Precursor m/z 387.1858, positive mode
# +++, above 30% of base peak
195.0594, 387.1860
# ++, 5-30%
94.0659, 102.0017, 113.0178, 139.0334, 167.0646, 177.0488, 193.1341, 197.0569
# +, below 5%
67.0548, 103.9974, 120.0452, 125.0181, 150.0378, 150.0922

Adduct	[M+H]+
Neutral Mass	386.1776
Candidate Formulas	C20H23F5N2 (+1.0 ppm), C12H28ClFN8OS (+1.5 ppm), C20H26N4O2S (+2.3 ppm), C15H24F2N8S (-7.1 ppm), C19H25F3N2O3 (-8.3 ppm); 90 CHNOPSFCl formulas within 10 ppm
Formula	C20H26N4O2S
Fragments	195.0594 C9H11N2OS+; 177.0488 C9H9N2S+; 167.0646 C8H11N2S+; 139.0334 C6H7N2S+; 94.0659 C6H8N+
Smiles	COc1ccccc1N1CCN(C(=O)C2CCN(c3nccs3)CC2)CC1
Instrument	Bruker timsTOF Pro 2
Collision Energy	stepped 20/40/60 eV
Ccs	195.3
